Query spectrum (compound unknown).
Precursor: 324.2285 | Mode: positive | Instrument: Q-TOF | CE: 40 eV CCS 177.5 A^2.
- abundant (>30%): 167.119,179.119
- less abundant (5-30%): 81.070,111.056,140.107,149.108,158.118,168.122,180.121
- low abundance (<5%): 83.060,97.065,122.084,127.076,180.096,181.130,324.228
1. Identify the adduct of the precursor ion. [M+H]+
2. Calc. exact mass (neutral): 323.2209
3. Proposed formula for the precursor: C17H30N3O3+
4. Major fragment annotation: 179.119 C10H15N2O+, 167.119 C9H15N2O+, 158.118 C8H16NO2+, 149.108 C9H13N2+, 111.056 C5H7N2O+
5. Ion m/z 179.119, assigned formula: C10H15N2O+
6. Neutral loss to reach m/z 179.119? C7H15NO2
7. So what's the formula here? C17H29N3O3
8. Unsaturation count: 5
9. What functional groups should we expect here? alcohol, secondary amine, imidazole
10. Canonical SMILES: Cn1ccnc1C1OCCCC1CNCC1(CO)CCOCC1
